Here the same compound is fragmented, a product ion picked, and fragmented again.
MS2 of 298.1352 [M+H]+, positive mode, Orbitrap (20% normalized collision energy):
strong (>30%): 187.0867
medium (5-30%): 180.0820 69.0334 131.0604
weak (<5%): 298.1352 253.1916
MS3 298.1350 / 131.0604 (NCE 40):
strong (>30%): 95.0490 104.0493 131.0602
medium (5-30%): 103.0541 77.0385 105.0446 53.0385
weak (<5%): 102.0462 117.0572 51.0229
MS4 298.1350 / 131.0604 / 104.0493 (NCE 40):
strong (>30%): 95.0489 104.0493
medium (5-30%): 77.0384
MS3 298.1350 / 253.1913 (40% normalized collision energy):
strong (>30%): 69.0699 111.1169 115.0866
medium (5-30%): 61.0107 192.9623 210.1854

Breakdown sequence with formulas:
C17H17FN3O+, minus C9H10FNO gives C8H7N2+, minus CHN gives C7H6N+
formula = C17H16FN3O
smiles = CC(Cn1ncc2ccccc21)C(=O)Nc1ccc(F)cc1
